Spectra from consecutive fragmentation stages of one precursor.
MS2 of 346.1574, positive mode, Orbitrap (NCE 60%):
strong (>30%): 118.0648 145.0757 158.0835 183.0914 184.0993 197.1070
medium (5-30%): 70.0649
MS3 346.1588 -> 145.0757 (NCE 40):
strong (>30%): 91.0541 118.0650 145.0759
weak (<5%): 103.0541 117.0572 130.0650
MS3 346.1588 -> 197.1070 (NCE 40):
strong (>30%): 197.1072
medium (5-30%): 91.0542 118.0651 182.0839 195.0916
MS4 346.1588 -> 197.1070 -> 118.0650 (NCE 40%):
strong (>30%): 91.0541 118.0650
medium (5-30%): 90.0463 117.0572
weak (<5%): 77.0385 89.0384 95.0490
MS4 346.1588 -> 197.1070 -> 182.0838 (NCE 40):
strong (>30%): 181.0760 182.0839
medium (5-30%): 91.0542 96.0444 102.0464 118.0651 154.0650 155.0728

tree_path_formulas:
C18H24N3O2S+ -(C9H15NO2S)-> C9H9N2+
C18H24N3O2S+ -(C5H11NO2S)-> C13H13N2+ -(CH3)-> C12H10N2+
Q: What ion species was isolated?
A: [M+H]+
Q: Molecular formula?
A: C18H23N3O2S
Q: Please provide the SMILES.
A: O=S(=O)(CCC1CC1)N1CCCC1c1ncc(-c2ccccc2)[nH]1
